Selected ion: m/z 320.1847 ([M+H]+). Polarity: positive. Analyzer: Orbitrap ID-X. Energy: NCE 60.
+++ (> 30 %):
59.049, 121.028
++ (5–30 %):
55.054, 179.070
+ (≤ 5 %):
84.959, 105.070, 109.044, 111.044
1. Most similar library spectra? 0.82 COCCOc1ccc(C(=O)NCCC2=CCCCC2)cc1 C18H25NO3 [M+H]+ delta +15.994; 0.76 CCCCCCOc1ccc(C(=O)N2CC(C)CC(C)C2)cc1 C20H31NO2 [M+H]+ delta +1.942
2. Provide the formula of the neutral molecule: C18H25NO4
3. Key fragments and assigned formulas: 179.070 C10H11O3+; 121.028 C7H5O2+; 105.070 C8H9+; 59.049 C3H7O+; 55.054 C4H7+
4. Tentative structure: COCCOc1ccc(C(=O)N2CCC(OCC3CC3)C2)cc1
